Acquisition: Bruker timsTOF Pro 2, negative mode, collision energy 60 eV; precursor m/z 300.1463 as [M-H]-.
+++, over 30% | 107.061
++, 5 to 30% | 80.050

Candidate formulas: C15H19N5O2 (-1.0 ppm), C14H23NO6 (+3.5 ppm), C10H22F3N5S (-4.1 ppm), C9H25Cl2N7 (-4.2 ppm); 21 CHNOPSFCl formulas within 10 ppm. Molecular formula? C15H19N5O2. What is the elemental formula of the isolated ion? C15H18N5O2-. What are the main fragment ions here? 107.061 C6H7N2-; 80.050 C5H6N-. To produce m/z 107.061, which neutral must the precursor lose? C9H11N3O2. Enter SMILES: CC1Cc2c(C(=O)N3CCn4cncc4C3)n[nH]c2C(C)O1.
